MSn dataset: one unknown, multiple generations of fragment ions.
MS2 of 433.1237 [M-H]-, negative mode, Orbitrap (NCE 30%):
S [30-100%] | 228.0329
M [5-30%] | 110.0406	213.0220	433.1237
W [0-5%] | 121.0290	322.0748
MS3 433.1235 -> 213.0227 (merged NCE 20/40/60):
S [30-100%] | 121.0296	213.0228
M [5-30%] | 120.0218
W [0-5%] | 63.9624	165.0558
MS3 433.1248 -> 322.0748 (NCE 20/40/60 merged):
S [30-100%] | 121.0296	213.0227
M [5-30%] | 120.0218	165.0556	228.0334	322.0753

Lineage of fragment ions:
C21H22FN2O5S- -(C12H13FN2O)-> C9H9O4S-
C21H22FN2O5S- -(C6H6FN)-> C15H16NO5S-
Provide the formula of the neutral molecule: C21H23FN2O5S. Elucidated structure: O=C(Nc1ccc(F)cc1)C1CCN(S(=O)(=O)c2cccc(C(=O)OCC)c2)CC1.
